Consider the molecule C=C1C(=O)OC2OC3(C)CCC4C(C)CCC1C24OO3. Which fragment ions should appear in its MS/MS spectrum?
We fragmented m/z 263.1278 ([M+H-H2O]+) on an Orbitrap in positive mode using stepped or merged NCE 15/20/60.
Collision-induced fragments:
strong (>30%): 43.018 [C2H3O+] 91.054 217.122 [C14H17O2+] 245.117 [C15H17O3+] 263.128 [C15H19O4+]
medium (5-30%): 105.070 [C8H9+] 131.085 [C10H11+] 142.078 [C11H10+] 159.080 [C11H11O+] 175.111 [C12H15O+] 187.075 [C12H11O2+] 199.111 [C14H15O+] 203.106 [C13H15O2+] 205.086 [C12H13O3+] 227.107 [C15H15O2+]
